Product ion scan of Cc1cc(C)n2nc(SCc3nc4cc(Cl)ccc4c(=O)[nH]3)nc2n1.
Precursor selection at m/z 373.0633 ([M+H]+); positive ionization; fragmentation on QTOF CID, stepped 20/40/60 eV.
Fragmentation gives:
mz = 373.0651, relInt = 100, assignment = C16H14ClN6OS+; mz = 224.9894, relInt = 60, assignment = C9H6ClN2OS+; mz = 181.0173, relInt = 29; mz = 149.0830, relInt = 15, assignment = C7H9N4+; mz = 166.0061, relInt = 12; mz = 163.9904, relInt = 9, assignment = C8H3ClNO+; mz = 340.0848, relInt = 8; mz = 154.0061, relInt = 6; mz = 193.0552, relInt = 5; mz = 107.0608, relInt = 4; mz = 138.0109, relInt = 4; mz = 163.0064, relInt = 4, assignment = C8H4ClN2+
CCS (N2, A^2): 183.0
